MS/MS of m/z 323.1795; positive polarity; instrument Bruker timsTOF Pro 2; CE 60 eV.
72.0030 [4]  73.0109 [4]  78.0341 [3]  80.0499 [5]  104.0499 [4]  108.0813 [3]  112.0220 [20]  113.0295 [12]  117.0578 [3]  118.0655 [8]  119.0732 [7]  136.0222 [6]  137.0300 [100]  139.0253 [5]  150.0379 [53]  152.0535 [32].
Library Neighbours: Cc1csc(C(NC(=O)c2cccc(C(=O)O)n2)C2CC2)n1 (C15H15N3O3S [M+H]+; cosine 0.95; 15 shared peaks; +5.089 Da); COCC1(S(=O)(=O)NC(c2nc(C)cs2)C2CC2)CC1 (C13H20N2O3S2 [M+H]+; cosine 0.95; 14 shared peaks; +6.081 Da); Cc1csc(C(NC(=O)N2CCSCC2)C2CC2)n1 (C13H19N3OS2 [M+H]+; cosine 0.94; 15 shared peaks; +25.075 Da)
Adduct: [M+H]+
Candidate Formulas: C17H26N2O2S (+2.2 ppm), C9H23ClN10O (-7.0 ppm), C19H27ClO2 (+7.0 ppm); 29 CHNOPSFCl formulas within 10 ppm
Formula: C17H26N2O2S
Smiles: Cc1csc(C(NC(=O)COC2CCCC(C)C2)C2CC2)n1
Name: N-[cyclopropyl(4-methyl-1,3-thiazol-2-yl)methyl]-2-[(3-methylcyclohexyl)oxy]acetamide
